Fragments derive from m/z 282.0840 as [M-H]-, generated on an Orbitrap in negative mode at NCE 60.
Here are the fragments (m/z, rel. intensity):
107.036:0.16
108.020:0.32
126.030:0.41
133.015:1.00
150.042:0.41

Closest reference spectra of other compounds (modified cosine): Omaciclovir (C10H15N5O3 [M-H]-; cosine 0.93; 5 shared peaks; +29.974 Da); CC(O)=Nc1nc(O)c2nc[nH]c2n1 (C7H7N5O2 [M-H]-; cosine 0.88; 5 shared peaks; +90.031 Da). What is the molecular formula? C10H13N5O5. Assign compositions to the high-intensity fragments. 150.042 C5H4N5O-; 133.015 C5HN4O-; 107.036 C4H3N4-. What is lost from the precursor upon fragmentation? C5H8O4 (an anhydropentose) to 150.042. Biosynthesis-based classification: Carbohydrates / Nucleosides / Purine nucleos(t)ides. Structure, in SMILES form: Nc1nc(=O)c2ncn(C3OC(CO)C(O)C3O)c2[nH]1. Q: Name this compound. guanosine. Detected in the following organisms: Panax ginseng, Ophiocordyceps sinensis, among others.
